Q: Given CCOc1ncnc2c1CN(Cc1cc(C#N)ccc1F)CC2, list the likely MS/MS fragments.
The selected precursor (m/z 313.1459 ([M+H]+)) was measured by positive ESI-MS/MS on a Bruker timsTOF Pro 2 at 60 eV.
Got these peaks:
134.040   51
123.055   100
107.029   14
96.045   39
95.061   12
79.018   3
68.050   22
